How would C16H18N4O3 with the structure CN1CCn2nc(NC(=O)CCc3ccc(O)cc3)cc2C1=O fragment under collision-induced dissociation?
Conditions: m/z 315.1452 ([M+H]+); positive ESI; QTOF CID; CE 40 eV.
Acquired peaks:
Big peaks (30-100%) | 167.0924 [C7H11N4O+]; 107.0496 [C7H7O+]; 110.0715 [C5H8N3+]; 191.0916 [C9H11N4O+]
Mid-size peaks (5-30%) | 107.0572; 297.1305
CCS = 237.1
